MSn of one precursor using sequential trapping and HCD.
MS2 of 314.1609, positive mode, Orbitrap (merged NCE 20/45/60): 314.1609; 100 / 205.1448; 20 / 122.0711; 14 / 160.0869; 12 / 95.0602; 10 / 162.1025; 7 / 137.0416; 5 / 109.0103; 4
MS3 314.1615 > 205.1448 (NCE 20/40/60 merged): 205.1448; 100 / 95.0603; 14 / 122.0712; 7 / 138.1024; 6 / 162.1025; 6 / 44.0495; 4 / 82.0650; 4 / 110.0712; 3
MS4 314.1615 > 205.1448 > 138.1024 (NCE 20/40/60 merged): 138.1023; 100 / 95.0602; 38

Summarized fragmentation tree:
C16H20N5O2+ -(C5H3NO2)-> C11H17N4+ -(C4H5N)-> C7H12N3+
ADDUCT: [M+H]+
FORMULA: C16H19N5O2
SMILES: Cc1ccc(N2CC3CN(C(=O)c4cc(C)on4)CC3C2)nn1
